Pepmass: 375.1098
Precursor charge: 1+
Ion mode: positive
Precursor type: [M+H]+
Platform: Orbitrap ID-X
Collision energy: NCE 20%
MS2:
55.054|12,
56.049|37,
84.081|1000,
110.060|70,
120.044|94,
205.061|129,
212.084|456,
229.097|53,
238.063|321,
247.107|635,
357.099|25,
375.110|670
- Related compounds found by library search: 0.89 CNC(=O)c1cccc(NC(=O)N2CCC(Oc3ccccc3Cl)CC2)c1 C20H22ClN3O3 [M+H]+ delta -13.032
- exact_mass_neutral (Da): 374.1033
- Neutral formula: C19H19ClN2O4
- formula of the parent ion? C19H20ClN2O4+
- Enter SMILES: O=C(O)c1cccc(NC(=O)N2CCC(Oc3ccccc3Cl)CC2)c1
